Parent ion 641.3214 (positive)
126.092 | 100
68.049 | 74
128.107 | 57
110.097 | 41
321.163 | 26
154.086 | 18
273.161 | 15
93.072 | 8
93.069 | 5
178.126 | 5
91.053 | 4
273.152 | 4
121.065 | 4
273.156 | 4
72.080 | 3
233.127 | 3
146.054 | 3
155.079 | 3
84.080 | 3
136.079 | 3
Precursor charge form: [2M+H]+
What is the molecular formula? C17H24N2O2S
Exercise: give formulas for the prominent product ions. 321.163 C17H25N2O2S+; 273.161 C16H21N2O2+; 154.086 C8H12NO2+; 128.107 C7H14NO+; 126.092 C7H12NO+; 110.097 C7H12N+; 93.069 C7H9+; 68.049 C4H6N+
Rings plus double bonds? 7
Connectivity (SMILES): CSCc1cccc(CNC(=O)N2C3CCC2CC(O)C3)c1
Instrument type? Bruker timsTOF Pro 2
Energy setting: 60 eV
Collision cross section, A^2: 249.7
